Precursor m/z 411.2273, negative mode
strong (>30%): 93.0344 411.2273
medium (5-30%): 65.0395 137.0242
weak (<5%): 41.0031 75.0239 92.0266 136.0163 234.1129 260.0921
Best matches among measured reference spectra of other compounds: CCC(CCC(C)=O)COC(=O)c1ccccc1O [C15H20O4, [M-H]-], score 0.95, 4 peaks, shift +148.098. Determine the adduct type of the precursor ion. [M-H]-. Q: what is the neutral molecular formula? C24H32N2O4. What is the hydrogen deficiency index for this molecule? 10. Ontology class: Benzoic acids and derivatives. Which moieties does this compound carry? carboxylic acid; urea; benzene ring. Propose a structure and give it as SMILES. O=C(NC1CCC(Oc2ccc(C(=O)O)cc2)CC1)NC12CC3CC(CC(C3)C1)C2. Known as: trans-AUCB. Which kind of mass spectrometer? Orbitrap ID-X, MSn scans merged into one pseudo-MS2. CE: merged NCE 20/40/45/60.
